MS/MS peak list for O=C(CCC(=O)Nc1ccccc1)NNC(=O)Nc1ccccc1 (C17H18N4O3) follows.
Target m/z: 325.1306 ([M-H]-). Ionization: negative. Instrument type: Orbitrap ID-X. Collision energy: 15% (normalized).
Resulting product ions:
113.0349; 100
206.0925; 45
325.1296; 17
232.0717; 9
92.0500; 3
